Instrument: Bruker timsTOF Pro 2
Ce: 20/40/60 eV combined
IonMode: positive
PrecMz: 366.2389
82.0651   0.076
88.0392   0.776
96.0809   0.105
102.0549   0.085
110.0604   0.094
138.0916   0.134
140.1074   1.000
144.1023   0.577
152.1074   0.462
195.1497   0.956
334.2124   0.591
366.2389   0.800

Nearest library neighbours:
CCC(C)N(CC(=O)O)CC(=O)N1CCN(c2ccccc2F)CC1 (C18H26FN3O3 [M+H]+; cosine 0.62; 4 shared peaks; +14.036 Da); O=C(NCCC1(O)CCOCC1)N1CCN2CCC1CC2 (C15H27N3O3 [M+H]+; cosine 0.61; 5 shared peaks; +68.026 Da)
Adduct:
[M+H]+
What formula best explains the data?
C19H31N3O4
Assign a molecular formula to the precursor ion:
C19H32N3O4+
Please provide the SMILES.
COC(=O)NC(CC(C)C)C(=O)N1CCC2C(CCC(=O)N2C2CC2)C1
